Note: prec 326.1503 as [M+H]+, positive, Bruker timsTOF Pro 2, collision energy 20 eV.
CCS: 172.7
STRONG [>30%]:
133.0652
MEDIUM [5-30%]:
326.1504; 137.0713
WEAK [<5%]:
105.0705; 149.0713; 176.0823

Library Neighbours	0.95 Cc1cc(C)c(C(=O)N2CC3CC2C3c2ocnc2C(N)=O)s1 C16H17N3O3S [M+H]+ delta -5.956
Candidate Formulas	C18H19N3O3 (+1.2 ppm), C15H23N3O3S (-9.2 ppm), C13H17F2N7O (-10.0 ppm); 39 CHNOPSFCl formulas within 10 ppm
Formula	C18H19N3O3
Fragments	149.0713 C8H9N2O+, 137.0713 C7H9N2O+, 133.0652 C9H9O+, 105.0705 C8H9+
Rdbe	11
Smiles	Cc1cc(C)cc(C(=O)N2CC3CC2C3c2ocnc2C(N)=O)c1
